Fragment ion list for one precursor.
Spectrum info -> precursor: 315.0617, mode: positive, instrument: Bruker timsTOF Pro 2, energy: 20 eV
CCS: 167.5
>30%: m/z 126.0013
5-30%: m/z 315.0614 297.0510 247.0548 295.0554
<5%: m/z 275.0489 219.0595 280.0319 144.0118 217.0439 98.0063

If [M+H]+ is correct, the neutral compound is 315.0617 - 1.0073 = 314.0544 Da.
Note: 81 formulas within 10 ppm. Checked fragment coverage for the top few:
C10H13F3N2O4S -1.2 ppm, 80%
C13H12F2N2O3S +2.4 ppm, 100%
C10H17Cl2FN4S +2.9 ppm, 86%
C13H15FN2O2S2 -4.7 ppm, 73%
C10H17Cl2FN4S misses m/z 297.0510; C13H12F2N2O3S gets it as C13H11F2N2O2S+.
Chosen: C13H12F2N2O3S. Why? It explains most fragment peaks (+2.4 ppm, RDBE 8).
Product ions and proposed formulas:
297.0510 C13H11F2N2O2S+, loss of water (H2O)
295.0554 C13H12FN2O3S+, loss of hydrogen fluoride (FH)
275.0489 C13H11N2O3S+, loss of F2H2
126.0013 C5H4NOS+, loss of C8H9F2NO2
Assign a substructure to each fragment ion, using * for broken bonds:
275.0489 *C(*)Oc1cc(NC(=O)c2csc(C)n2)ccc1OC
126.0013 *C(=O)c1csc(C)n1
All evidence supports C13H12F2N2O3S with the connectivity COc1ccc(NC(=O)c2csc(C)n2)cc1OC(F)F.
